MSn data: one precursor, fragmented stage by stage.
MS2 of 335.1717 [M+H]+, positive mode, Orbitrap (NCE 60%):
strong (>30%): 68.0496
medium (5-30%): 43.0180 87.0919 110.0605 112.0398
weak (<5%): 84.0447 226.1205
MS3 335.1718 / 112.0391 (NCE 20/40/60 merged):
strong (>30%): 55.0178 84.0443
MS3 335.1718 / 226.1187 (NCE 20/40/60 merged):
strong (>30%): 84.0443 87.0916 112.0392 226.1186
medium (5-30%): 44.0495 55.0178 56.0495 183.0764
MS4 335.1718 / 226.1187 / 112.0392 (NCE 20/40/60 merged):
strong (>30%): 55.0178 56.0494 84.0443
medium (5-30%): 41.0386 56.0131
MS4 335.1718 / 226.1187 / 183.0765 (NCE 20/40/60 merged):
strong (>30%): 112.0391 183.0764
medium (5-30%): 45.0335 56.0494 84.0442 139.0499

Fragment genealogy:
C16H23N4O4+, minus C11H17N3O2 gives C5H6NO2+
C16H23N4O4+, minus C6H7NO gives C10H16N3O3+, minus C5H10N2O gives C5H6NO2+
C16H23N4O4+, minus C6H7NO gives C10H16N3O3+, minus C2H5N gives C8H11N2O3+
Formula	C16H22N4O4
Smiles	Cc1noc(C)c1CN1CCN(C(=O)CN2C(=O)CCC2=O)CC1
